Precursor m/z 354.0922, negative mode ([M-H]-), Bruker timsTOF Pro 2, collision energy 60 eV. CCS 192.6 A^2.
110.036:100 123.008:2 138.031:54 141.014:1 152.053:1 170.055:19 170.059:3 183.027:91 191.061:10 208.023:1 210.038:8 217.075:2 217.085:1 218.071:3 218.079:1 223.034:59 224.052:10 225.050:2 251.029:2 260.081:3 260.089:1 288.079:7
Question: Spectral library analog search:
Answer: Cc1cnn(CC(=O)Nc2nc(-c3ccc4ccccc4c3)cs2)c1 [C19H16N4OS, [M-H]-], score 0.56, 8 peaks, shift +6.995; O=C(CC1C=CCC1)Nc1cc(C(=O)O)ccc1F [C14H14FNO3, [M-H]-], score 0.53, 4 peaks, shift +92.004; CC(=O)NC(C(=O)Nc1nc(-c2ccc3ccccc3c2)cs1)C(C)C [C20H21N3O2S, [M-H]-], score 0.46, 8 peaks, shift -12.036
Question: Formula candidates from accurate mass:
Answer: C18H17N3O3S (+1.2 ppm), C13H24Cl2N3O2P (+3.3 ppm), C9H20F3N3O6S (-8.5 ppm); 94 CHNOPSFCl formulas within 10 ppm
Question: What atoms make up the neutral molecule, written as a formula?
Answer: C18H17N3O3S
Question: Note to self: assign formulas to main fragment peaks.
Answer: 223.034 C13H7N2S-, 210.038 C13H8NS-
Question: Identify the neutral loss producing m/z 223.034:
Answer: C5H9NO3
Question: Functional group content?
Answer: amide, methoxy, carbamate, benzene ring, thiazole
Question: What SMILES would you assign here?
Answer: COC(=O)N(C)CC(=O)Nc1nc(-c2ccc3ccccc3c2)cs1
